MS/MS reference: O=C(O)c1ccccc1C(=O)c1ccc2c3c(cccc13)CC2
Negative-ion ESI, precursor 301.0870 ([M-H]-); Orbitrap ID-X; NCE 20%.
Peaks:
strong (>30%): 229.1011 257.0960 301.0859
medium (5-30%): 256.0881
weak (<5%): 255.0807
